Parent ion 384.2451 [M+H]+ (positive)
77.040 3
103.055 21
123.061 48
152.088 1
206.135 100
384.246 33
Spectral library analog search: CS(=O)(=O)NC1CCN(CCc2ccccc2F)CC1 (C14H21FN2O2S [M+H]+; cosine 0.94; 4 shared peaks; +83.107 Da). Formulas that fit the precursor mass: C23H30FN3O (+1.4 ppm), C13H28F3N9O (+2.4 ppm), C16H27F2N9 (+5.4 ppm), C12H30FN9O4 (-6.9 ppm), C16H35FN3O4P (+7.6 ppm); 34 CHNOPSFCl formulas within 10 ppm. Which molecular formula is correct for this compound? C23H30FN3O. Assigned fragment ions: 206.135 C13H17FN+, 123.061 C8H8F+. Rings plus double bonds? 10. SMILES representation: CN(C)C(=O)Cc1ccc(NC2CCN(CCc3ccc(F)cc3)CC2)cc1. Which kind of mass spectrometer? Bruker timsTOF Pro 2. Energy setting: 20/40/60 eV combined. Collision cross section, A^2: 194.6.
